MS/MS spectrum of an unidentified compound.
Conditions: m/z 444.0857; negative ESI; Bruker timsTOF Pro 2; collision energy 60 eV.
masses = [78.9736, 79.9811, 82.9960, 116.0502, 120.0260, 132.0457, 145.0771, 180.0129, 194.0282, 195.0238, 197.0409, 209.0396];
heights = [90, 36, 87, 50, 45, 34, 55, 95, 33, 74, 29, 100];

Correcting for [M-H]-, the parent compound comes out at 444.0857 + 1.0073 = 445.0930 Da.
300 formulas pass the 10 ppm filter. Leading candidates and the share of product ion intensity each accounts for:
C21H20FN3O3S2 -0.1 ppm, 100%
C13H16FN9O6S +0.3 ppm, 100%
C14H20N7O6PS -0.8 ppm, 100%
Tied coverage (C21H20FN3O3S2 / C13H16FN9O6S). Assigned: C21H20FN3O3S2 | -0.1 ppm | RDBE 13
Peak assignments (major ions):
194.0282 C9H8NO2S-, loss of C12H11FN2OS
180.0129 C8H6NO2S-, loss of C13H13FN2OS
145.0771 C9H9N2-, loss of C12H10FNO3S2
132.0457 C8H6NO-, loss of C13H13FN2O2S2
120.0260 C7H3FN-, loss of C14H16N2O3S2
116.0502 C8H6N-, loss of C13H13FN2O3S2
82.9960 C4H3S-, loss of C17H16FN3O3S
79.9811 H2NO2S-, loss of C21H17FN2OS
78.9736 HNO2S-, loss of C21H18FN2OS
Fragment-to-structure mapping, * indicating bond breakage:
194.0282 *CN1CCc2cc(S(*)(=O)=O)ccc21
180.0129 *N1CCc2cc(S(*)(=O)=O)ccc21
120.0260 *NC(*)c1ccc(F)cc1
116.0502 *c1ccc2c(c1)CCN2*
Structure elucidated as NS(=O)(=O)c1ccc2c(c1)CCN2CC(=O)NC(c1ccc(F)cc1)c1cccs1; its formula is C21H20FN3O3S2.
